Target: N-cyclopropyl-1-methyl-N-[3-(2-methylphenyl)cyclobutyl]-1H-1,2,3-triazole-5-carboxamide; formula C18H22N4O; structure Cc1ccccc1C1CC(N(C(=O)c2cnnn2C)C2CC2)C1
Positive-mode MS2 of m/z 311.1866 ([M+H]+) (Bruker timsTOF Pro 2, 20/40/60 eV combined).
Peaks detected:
above 30% of base peak	311.188 [C18H23N4O+]
5-30%	84.057 [C3H6N3+]; 91.055 [C7H7+]; 105.070 [C8H9+]; 115.055 [C9H7+]; 117.070 [C9H9+]; 129.070 [C10H9+]; 130.078 [C10H10+]; 145.102 [C11H13+]
below 5%	103.055 [C8H7+]; 126.067; 128.063 [C10H8+]; 143.086 [C11H11+]; 167.093 [C7H11N4O+]; 193.109 [C9H13N4O+]
CCS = 180.9
